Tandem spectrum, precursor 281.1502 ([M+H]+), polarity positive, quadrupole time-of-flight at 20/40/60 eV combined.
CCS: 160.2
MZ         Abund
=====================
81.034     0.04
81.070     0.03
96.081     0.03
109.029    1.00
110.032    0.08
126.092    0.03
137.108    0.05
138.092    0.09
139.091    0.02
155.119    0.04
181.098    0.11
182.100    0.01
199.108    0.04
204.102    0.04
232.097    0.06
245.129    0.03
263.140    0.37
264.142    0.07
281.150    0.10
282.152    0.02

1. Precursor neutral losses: H2O (water) to 263.140
2. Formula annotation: C14H20N2O4
3. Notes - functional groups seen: amide; alcohol; piperidine; furan
4. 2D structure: CNC(=O)CC1(O)CCCN(C(=O)c2occc2C)C1
